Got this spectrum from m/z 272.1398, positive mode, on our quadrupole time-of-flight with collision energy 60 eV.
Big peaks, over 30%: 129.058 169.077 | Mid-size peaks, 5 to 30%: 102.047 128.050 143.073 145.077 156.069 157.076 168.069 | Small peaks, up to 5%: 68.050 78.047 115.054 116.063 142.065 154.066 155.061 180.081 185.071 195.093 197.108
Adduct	[M+H]+
Formula	C15H17N3O2
Smiles	COC1CC(C(N)=O)N(c2ccnc3ccccc23)C1
Name	(2S,4S)-4-methoxy-1-(quinolin-4-yl)pyrrolidine-2-carboxamide
